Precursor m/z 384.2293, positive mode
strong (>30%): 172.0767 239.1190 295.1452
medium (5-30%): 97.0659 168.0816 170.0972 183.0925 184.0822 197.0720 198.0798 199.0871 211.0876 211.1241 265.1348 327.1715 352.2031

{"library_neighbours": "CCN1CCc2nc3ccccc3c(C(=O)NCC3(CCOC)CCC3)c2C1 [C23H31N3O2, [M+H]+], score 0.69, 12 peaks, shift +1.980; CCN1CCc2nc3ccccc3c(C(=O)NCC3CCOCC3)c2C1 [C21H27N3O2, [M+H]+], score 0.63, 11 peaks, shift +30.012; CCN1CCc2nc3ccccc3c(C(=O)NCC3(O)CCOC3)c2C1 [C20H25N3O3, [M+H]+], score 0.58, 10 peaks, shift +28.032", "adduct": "[M+H]+", "neutral_mass": "383.2209", "formula": "C22H29N3O3", "fragments": "327.1715 C19H23N2O3+; 295.1452 C18H19N2O2+; 265.1348 C17H17N2O+; 239.1190 C15H15N2O+; 198.0798 C12H10N2O+", "groups": "amide, methoxy, tertiary amine, benzene ring, pyridine", "name": "2-ethyl-N-[(4-methoxyoxan-4-yl)methyl]-1H,2H,3H,4H-benzo[b]1,6-naphthyridine-10-carboxamide", "smiles": "c12ccccc1nc1c(c2C(=O)NCC2(OC)CCOCC2)CN(CC)CC1", "instrument": "Bruker timsTOF Pro 2", "collision_energy": "40 eV", "ccs": "198.4"}
